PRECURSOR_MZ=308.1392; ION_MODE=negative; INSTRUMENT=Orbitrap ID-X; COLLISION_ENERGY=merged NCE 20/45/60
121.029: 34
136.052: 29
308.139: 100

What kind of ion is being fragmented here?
[M-H]-
Calc. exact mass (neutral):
309.1477
Possible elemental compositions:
C11H16FN9O (+0.9 ppm), C13H20ClN7 (-1.3 ppm), C8H17F2N9O2 (-2.8 ppm), C10H20F5N3O2 (-3.5 ppm), C18H19N3O2 (-4.0 ppm); 15 CHNOPSFCl formulas within 5 ppm
Formula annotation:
C18H19N3O2
MS2 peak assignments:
121.029 C7H5O2-
Structure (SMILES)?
c1(NCCc2ccc(OC)c(OC)c2)cnc2ccccc2n1
